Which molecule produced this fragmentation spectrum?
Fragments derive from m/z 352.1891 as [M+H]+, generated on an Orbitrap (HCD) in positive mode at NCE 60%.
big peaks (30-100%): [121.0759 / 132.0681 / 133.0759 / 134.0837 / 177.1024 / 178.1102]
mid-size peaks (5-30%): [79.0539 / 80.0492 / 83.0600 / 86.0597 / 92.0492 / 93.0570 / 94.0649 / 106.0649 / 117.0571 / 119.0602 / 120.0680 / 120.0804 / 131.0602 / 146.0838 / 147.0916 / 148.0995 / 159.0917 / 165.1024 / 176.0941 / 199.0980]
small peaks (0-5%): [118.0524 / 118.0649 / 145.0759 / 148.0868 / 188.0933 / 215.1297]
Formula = C18H21N7O
Groups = aniline nitrogen; pyridine; morpholine; pyrazole; pyrimidine
Smiles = Cc1cnn(-c2cc(NCc3ccnc(N4CCOCC4)c3)ncn2)c1
